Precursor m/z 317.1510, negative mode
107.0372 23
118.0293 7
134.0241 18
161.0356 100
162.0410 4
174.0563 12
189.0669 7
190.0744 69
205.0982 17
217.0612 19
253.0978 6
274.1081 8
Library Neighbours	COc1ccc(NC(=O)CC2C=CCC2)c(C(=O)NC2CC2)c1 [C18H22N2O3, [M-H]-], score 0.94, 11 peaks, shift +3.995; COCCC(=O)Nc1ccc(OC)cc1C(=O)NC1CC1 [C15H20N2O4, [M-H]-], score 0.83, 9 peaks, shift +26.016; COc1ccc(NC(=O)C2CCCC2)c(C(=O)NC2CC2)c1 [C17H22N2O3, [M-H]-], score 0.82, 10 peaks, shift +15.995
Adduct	[M-H]-
Formula	C17H22N2O4
Fragments	274.1081 C15H16NO4-, 217.0612 C11H9N2O3-, 205.0982 C11H13N2O2-, 190.0744 C10H10N2O2-, 189.0669 C10H9N2O2-, 174.0563 C10H8NO2-, 161.0356 C8H5N2O2-, 118.0293 C7H4NO-
Groups	amide, methoxy, benzene ring
Smiles	C1CC1NC(=O)c1cc(OC)ccc1NC(=O)CC1CCCO1
Name	N-cyclopropyl-5-methoxy-2-[2-(oxolan-2-yl)acetamido]benzamide
Instrument	Bruker timsTOF Pro 2
Collision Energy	40 eV
Ccs	193.2
